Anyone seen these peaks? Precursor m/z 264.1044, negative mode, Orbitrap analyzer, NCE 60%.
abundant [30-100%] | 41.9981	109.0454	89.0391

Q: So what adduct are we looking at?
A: [M-H]-
Q: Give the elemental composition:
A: C14H16FNO3
Q: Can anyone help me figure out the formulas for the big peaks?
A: 109.0454 C7H6F-; 89.0391 C7H5-; 41.9981 CNO-
Q: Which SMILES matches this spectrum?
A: Cc1ccc(F)cc1C(=O)NC1CCC(C(=O)O)C1
